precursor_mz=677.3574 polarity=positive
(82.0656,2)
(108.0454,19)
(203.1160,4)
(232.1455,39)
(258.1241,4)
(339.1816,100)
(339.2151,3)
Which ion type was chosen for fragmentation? [2M+H]+. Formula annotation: C19H22N4O2. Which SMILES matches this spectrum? Cc1cc[nH]c1C(=O)NCC1CC(=O)N(C2CC2)C1c1cccnc1. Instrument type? Bruker timsTOF Pro 2. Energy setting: 40 eV. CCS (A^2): 261.6.
